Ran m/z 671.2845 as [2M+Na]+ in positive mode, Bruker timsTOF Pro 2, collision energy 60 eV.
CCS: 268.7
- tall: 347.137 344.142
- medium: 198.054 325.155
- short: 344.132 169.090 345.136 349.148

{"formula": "C19H20N2O3", "smiles": "O=C(c1ncccc1Oc1ccccc1)N1CC(C2CCOC2)C1"}
